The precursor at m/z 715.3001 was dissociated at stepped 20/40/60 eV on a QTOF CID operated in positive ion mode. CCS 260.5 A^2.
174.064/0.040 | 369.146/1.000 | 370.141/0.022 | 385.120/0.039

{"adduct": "[2M+Na]+", "formula": "C18H23ClN4O", "precursor_ion": "C36H46Cl2N8NaO2+", "groups": "urea; benzene ring; piperidine; pyrazole; aryl chloride", "smiles": "CC(C)n1ccc(NC(=O)N2CCC(c3cccc(Cl)c3)CC2)n1", "name": "4-(3-chlorophenyl)-N-[1-(propan-2-yl)-1H-pyrazol-3-yl]piperidine-1-carboxamide"}
